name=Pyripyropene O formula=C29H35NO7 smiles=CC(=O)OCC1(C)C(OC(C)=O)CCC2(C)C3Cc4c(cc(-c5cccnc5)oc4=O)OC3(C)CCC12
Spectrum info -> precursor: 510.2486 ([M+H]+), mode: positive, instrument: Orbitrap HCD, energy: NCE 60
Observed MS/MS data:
high | 148.0392 / 202.0501 [C11H8NO3+]
mid | 105.0697 [C8H9+] / 106.0286 / 119.0854 [C9H11+] / 120.0805 / 122.0600 / 133.1011 [C10H13+] / 160.0392 [C9H6NO2+]
low | 81.0697 [C6H9+] / 95.0853 [C7H11+] / 178.0501
